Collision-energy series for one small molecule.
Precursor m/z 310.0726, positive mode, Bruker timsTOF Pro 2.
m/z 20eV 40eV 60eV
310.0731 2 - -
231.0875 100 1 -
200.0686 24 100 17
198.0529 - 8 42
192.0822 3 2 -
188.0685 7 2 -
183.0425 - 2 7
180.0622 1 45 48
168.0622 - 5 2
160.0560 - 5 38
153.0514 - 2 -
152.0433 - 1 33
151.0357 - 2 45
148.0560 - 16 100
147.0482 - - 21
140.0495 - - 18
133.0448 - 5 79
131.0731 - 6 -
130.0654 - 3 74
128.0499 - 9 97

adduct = [M+H]+
fragments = 231.0875 C11H12F3NO+, 200.0686 C10H9F3N+, 198.0529 C10H7F3N+, 180.0622 C10H8F2N+, 152.0433 C9H6F2+, 151.0357 C9H5F2+, 140.0495 C10H6N+, 133.0448 C9H6F+
formula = C12H14F3NO3S
smiles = CS(=O)(=O)N1CCOC(c2ccccc2C(F)(F)F)C1
